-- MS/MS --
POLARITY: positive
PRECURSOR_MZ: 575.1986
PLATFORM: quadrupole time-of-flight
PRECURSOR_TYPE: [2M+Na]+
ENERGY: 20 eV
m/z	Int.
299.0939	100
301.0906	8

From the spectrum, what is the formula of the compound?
C13H16N4OS
Exercise: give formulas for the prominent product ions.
299.0939 C13H16N4NaOS+
